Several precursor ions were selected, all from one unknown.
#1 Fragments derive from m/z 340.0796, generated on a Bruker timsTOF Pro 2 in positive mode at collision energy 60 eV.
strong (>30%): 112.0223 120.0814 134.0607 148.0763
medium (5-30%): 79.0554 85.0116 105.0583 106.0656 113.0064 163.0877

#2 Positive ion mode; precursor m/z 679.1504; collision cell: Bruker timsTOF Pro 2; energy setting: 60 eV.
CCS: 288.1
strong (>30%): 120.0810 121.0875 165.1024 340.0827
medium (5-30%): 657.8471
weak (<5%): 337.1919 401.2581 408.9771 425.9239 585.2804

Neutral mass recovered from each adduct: 339.0723 from 340.0796 as [M+H]+, 339.0716 from 679.1504 as [2M+H]+.
formula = C14H17N3O3S2
fragments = from the [2M+H]+ precursor, 165.1024 C9H13N2O+; 120.0810 C8H10N+
smiles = CN(C)c1ccc(C(=O)NCc2ccc(S(N)(=O)=O)s2)cc1
